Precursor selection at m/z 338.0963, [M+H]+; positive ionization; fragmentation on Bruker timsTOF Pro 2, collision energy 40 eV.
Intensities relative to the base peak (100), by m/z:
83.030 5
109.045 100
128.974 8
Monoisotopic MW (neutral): 337.0881
Ion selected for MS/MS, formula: C17H18ClFNO3+
Which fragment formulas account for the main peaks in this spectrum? 109.045 C7H6F+
What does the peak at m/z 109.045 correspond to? C7H6F+
To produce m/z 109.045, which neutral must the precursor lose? C10H12ClNO3
Marker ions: 109.045 = fluorobenzyl
Proposed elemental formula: C17H17ClFNO3
Determine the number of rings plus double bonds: 9
Functional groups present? amide; benzene ring; furan; aryl fluoride; aryl chloride
Enter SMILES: O=C(c1ccoc1Cl)N(Cc1ccc(F)cc1)C1CCOCC1
